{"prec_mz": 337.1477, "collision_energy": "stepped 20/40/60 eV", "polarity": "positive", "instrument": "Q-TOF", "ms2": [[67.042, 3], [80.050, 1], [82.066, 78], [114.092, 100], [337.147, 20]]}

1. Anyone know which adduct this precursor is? [M+H]+
2. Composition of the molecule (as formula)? C16H18F2N4O2
3. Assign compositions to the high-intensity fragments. 114.092 C6H12NO+; 82.066 C5H8N+; 67.042 C4H5N+
4. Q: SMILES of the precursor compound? COC1CC(C(=O)Nc2cc(-c3cccc(F)c3F)n[nH]2)N(C)C1
5. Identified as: (2S,4S)-N-[3-(2,3-difluorophenyl)-1H-pyrazol-5-yl]-4-methoxy-1-methylpyrrolidine-2-carboxamide
